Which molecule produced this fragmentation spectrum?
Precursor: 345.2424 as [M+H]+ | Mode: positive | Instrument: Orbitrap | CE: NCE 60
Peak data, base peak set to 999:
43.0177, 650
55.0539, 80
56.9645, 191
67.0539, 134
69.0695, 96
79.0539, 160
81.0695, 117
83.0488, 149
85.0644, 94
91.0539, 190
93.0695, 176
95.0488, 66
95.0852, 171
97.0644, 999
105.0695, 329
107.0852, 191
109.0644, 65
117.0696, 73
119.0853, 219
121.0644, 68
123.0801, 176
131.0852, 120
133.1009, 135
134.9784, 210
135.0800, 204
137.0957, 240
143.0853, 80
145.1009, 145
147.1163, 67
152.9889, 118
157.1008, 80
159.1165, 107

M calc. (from [M+H]+): 345.2424 - 1.0073 = 344.2351 Da
Against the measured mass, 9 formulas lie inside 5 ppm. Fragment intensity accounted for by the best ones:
C22H32O3 -0.1 ppm, 91%
C15H32N6OS -2.1 ppm, 81%
C16H33N4O2P +2.9 ppm, 81%
C19H33FO4 -3.4 ppm, 60%
C15H29FN6O2 +4.4 ppm, 81%
Preferred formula C22H32O3 -- -0.1 ppm, RDBE 7, strongest fragment support.
Top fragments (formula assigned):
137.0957 C9H13O+, loss of C13H20O2
135.0800 C9H11O+, loss of C13H22O2
123.0801 C8H11O+, loss of C14H22O2
119.0853 C9H11+, loss of C13H22O3
107.0852 C8H11+, loss of C14H22O3
105.0695 C8H9+, loss of C14H24O3
97.0644 C6H9O+, loss of C16H24O2
91.0539 C7H7+, loss of C15H26O3
43.0177 C2H3O+, loss of C20H30O2
Fragments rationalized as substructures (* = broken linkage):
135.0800 *C(C)C1=CC(=O)CCC1(*)C
123.0801 *C1CCC(C(C)=O)C1(*)C
Best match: medrysone (C22H32O3), SMILES CC(=O)C1CCC2C3CC(C)C4=CC(=O)CCC4(C)C3C(O)CC12C
